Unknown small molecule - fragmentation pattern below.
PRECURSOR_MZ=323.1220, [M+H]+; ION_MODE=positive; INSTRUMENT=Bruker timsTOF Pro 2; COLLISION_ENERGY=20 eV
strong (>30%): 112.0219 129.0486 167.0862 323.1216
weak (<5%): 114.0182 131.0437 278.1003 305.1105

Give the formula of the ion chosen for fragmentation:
C19H19N2OS+
Which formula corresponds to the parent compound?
C19H18N2OS
What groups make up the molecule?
amide; benzene ring; thiazole
Any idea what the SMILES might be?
Cc1csc(CNC(=O)C(c2ccccc2)c2ccccc2)n1
